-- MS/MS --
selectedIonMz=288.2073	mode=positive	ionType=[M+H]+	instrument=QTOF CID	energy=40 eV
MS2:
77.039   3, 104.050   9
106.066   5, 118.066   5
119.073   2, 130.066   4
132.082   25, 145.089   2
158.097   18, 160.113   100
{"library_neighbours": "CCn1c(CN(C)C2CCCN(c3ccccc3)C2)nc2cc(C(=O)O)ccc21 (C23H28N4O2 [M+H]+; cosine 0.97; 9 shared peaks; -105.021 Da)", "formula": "C17H25N3O", "rdbe": "7", "smiles": "CC1(C)CNC(=O)C1NCC1CCCN1c1ccccc1"}
